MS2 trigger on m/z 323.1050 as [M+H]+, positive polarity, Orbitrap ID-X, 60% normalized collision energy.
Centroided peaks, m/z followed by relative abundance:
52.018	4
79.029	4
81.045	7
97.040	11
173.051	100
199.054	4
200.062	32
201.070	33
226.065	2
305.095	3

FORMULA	C16H11FN6O
SMILES	O=C(NNc1nc2cc(F)ccc2n2cccc12)c1cnccn1
